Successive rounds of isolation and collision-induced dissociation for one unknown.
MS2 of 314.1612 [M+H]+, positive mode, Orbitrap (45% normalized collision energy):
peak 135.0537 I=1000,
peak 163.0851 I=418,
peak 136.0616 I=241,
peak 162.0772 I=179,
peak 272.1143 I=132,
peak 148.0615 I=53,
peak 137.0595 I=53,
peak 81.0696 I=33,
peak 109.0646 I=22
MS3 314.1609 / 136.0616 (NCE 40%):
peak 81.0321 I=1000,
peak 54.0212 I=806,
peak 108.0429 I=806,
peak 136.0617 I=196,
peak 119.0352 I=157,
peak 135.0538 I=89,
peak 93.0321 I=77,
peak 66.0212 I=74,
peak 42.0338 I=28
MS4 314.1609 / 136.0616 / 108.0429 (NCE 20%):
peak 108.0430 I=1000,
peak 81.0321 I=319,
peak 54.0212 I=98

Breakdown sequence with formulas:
C16H20N5O2+, minus C11H14O2 gives C5H6N5+, minus CH2N gives C4H4N4+
Deduce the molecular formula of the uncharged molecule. C16H19N5O2. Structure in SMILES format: CC(C)Oc1ccc(OCCn2cnc3c(N)ncnc32)cc1.
